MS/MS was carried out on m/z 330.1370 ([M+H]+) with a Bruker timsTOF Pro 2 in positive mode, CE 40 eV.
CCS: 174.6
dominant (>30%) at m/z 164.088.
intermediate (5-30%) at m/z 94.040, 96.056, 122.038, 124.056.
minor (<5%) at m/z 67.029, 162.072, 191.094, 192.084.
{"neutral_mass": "329.1288", "precursor_ion": "C16H17FN5O2+", "fragments": "164.088 C10H11FN+, 124.056 C7H7FN+, 94.040 C4H4N3+", "formula": "C16H16FN5O2", "rdbe": "11", "groups": "amide; lactam; aniline nitrogen; benzene ring; aryl fluoride", "smiles": "C1(NC(=O)c2nccnc2N)CCCN(c2ccccc2F)C1=O", "name": "3-amino-N-[1-(2-fluorophenyl)-2-oxopiperidin-3-yl]pyrazine-2-carboxamide"}
